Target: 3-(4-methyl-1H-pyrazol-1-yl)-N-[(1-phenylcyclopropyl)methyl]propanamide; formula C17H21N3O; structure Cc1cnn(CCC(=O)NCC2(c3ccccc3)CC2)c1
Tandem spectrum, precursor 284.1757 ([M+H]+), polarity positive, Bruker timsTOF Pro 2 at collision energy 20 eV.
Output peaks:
# mz  Intensity %
137.071  100
202.123  64
148.113  52
131.086  22
284.177  21
83.061  15
72.045  3
84.044  3
CCS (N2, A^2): 170.2
